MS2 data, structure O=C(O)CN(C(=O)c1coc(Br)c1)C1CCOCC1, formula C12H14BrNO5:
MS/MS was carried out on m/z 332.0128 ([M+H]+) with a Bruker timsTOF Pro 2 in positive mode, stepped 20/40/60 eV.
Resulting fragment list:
85.065:6 114.092:12 116.934:22 144.929:15 172.924:100 201.950:4 229.944:2 247.956:20
CCS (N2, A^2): 163.3
